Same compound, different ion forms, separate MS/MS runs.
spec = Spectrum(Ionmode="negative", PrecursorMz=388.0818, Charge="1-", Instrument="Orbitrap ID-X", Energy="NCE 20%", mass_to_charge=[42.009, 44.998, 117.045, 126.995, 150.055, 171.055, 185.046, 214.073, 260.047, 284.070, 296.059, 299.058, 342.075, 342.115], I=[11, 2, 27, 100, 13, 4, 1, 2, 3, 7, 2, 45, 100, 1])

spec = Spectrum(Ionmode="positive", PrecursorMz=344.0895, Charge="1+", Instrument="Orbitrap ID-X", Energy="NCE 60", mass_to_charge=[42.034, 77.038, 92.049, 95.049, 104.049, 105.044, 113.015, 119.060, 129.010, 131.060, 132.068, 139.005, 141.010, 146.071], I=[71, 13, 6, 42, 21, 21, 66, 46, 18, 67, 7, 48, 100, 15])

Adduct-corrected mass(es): 343.0836 from 388.0818 as [M+HCOO]-, 343.0822 from 344.0895 as [M+H]+.
Formula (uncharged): C16H14ClN5O2
Fragment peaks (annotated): from the [M+HCOO]- precursor, 342.075 C16H13ClN5O2-, 126.995 C6H4ClO-
Output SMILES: O=C(COc1ccc(Cl)cc1)NCc1nnnn1-c1ccccc1
